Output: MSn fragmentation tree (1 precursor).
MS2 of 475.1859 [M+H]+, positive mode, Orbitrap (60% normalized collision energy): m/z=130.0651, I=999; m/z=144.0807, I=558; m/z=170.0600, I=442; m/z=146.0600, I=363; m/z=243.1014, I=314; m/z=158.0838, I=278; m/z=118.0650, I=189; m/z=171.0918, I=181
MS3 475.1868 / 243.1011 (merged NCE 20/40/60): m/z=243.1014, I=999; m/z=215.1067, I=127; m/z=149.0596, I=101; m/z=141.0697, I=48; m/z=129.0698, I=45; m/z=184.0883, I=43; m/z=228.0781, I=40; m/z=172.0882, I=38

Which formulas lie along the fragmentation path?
C27H27N2O6+, minus C12H12N2O3 gives C15H15O3+
Top-ranked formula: C27H26N2O6
What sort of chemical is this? Organic acids and derivatives > Carboxylic acids and derivatives
Deduced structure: Cc1cc(OCC(=O)NC(Cc2c[nH]c3ccccc23)C(=O)O)c2c3c(c(=O)oc2c1)CCCC3
What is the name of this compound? EiM07-17269
